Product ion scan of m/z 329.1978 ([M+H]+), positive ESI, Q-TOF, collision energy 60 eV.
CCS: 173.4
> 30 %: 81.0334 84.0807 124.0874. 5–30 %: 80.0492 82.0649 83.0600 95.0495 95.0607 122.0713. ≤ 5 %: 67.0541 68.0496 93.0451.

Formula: C18H24N4O2
Rdbe: 9
Groups: amide; aniline nitrogen; piperidine; furan
Smiles: Cc1ccc(N(C)C2CCN(C(=O)CCc3ccco3)CC2)nn1
